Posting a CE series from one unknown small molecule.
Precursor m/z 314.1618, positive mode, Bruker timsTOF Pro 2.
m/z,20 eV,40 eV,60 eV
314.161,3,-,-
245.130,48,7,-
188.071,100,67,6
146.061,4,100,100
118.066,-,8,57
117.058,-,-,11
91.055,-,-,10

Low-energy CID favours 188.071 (C11H10NO2+), whereas high-energy CID favours 146.061 (C9H8NO+).
Adduct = [M+H]+
Fragments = 245.130 C14H17N2O2+; 188.071 C11H10NO2+; 146.061 C9H8NO+; 118.066 C8H8N+; 117.058 C8H7N+
Formula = C16H19N5O2
Smiles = CC(=O)N1CCc2cc(C(=O)NCCCn3cncn3)ccc21
